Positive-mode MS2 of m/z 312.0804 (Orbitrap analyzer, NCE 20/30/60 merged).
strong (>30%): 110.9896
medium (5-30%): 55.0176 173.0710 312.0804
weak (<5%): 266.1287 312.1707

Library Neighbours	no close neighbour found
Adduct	[M+H]+
Formula	C16H13N3O2S
Groups	amide; benzene ring; thiophene
Smiles	O=C(c1cccs1)N1CC(c2nc(-c3ccccc3)no2)C1
